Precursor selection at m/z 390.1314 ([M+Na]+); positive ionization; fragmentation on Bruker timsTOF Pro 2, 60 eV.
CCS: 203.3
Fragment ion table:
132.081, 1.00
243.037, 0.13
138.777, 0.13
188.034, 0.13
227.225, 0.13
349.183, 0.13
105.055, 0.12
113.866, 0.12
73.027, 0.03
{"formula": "C21H21NO5", "smiles": "C=CCOc1ccc(C(=O)NC2(C(=O)O)Cc3ccccc3C2)cc1OC", "name": "2-[3-methoxy-4-(prop-2-en-1-yloxy)benzamido]-2,3-dihydro-1H-indene-2-carboxylic acid"}
